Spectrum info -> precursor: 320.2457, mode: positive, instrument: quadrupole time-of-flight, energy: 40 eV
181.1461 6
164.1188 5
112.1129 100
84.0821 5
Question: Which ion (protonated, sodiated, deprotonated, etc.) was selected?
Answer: [M+H]+
Question: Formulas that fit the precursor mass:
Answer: C16H34ClN3O (-1.9 ppm), C17H29N5O (+3.8 ppm), C14H33N5OS (-6.8 ppm); 7 CHNOPSFCl formulas within 10 ppm
Question: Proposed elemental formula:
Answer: C17H29N5O
Question: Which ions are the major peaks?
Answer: 181.1461 C9H17N4+, 164.1188 C9H14N3+, 112.1129 C7H14N+, 84.0821 C5H10N+
Question: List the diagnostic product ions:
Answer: 84.0821 = tetrahydropyridinium (piperidine type)
Question: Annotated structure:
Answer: CCN1CCCCC1C(=O)NCCc1nnc2n1CCCCC2
